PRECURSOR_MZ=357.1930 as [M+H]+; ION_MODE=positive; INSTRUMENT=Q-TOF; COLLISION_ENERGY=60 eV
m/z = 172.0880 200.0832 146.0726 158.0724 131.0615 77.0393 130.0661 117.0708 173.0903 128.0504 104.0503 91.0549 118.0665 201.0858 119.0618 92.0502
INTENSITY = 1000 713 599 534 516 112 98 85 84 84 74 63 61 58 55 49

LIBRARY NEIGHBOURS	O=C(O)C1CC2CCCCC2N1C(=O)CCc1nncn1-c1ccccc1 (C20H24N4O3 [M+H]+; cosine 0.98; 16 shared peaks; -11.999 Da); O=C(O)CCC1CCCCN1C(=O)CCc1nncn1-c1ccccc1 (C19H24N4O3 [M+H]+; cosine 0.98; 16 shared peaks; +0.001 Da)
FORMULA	C19H24N4O3
SMILES	O=C(O)CCC1CCCN(C(=O)CCc2nncn2-c2ccccc2)C1
NAME	3-{1-[3-(4-phenyl-4H-1,2,4-triazol-3-yl)propanoyl]piperidin-3-yl}propanoic acid
